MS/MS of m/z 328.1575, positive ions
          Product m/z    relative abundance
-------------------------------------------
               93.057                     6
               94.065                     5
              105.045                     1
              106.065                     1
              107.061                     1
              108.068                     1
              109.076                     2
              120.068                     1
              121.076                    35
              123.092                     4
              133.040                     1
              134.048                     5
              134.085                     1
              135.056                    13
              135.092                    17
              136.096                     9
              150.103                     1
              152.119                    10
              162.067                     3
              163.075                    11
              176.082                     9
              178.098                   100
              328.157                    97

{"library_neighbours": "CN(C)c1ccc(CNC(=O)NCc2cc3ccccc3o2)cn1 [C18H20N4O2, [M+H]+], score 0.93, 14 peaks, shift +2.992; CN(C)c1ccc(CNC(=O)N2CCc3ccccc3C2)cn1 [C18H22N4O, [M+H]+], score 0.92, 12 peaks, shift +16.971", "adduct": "[M+H]+", "neutral_mass": "327.1495", "candidate_formulas": "C19H22ClN3 (0.0 ppm), C17H18FN5O (+2.1 ppm), C16H22FNO5 (+6.2 ppm), C12H27ClN3O3P (+7.2 ppm), C12H21N7O2S (+7.6 ppm); 35 CHNOPSFCl formulas within 10 ppm", "formula": "C17H18FN5O", "fragments": "178.098 C9H12N3O+, 135.092 C8H11N2+, 121.076 C7H9N2+", "smiles": "CN(C)c1ccc(CNC(=O)NCc2ccc(C#N)cc2F)cn1", "instrument": "Bruker timsTOF Pro 2", "collision_energy": "stepped 20/40/60 eV", "ccs": "168.7"}
